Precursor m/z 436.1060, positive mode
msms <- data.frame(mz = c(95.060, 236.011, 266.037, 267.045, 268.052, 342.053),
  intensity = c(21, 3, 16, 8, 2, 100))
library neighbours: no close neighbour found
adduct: [M+H]+
candidate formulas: C23H18ClN3O4 (+0.3 ppm), C16H18ClN9O2S (-1.3 ppm), C16H24Cl2N5O3P (-1.5 ppm), C17H19F2NO10 (+2.3 ppm), C12H20ClF2N5O8 (+4.3 ppm); 129 CHNOPSFCl formulas within 5 ppm
formula: C23H18ClN3O4
fragments: 342.053 C18H13ClNO4+; 266.037 C16H9ClNO+; 95.060 C5H7N2+
class: Quinolines and derivatives / Hydroxyquinolines
smiles: O=C(O)COc1ccccc1C(Nc1ccccn1)c1cc(Cl)c2cccnc2c1O
name: Mcl1-IN-1
instrument: Orbitrap ID-X
collision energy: NCE 20
